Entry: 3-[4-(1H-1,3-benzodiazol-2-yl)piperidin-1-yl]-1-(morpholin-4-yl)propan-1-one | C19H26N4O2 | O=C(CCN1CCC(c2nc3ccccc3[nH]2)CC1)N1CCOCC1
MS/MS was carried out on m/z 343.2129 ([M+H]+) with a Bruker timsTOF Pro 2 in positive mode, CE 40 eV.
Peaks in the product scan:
strong (>30%): 96.0817 214.1346
medium (5-30%): 119.0611 171.0924
weak (<5%): 94.0657
Collision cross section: 183.1
